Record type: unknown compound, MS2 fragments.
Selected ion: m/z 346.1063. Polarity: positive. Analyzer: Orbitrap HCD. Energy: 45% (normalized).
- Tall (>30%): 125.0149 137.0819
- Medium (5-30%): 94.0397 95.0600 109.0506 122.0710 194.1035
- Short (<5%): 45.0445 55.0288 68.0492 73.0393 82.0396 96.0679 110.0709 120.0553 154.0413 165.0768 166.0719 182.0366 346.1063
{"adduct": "[M+H]+", "formula": "C16H16ClN5O2", "smiles": "CCn1cc(-c2noc(CNC(=O)Cc3ccccc3Cl)n2)cn1"}
